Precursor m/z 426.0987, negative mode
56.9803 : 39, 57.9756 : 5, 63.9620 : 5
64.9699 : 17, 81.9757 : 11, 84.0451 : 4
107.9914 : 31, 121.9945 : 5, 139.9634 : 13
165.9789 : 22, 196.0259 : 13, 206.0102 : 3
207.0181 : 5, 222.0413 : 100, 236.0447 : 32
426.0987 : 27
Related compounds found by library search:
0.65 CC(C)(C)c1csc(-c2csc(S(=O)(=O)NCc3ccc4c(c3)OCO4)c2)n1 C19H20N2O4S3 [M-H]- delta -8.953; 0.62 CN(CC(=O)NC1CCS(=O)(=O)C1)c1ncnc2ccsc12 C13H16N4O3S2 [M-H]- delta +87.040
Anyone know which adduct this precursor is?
[M-H]-
How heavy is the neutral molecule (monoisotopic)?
427.1058
Neutral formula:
C18H25N3O3S3
Write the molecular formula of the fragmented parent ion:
C18H24N3O3S3-
Formula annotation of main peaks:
222.0413 C11H12NS2-, 165.9789 C7H4NS2-, 64.9699 HO2S-
Which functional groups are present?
lactam; sulfonamide; thiophene; thiazole
What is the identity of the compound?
4-(4-tert-butyl-1,3-thiazol-2-yl)-N-[3-(2-oxopyrrolidin-1-yl)propyl]thiophene-2-sulfonamide
Deduced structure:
CC(C)(C)c1csc(-c2csc(S(=O)(=O)NCCCN3CCCC3=O)c2)n1
Instrument:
Orbitrap ID-X, MSn scans merged into one pseudo-MS2
Which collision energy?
merged NCE 20/40/60
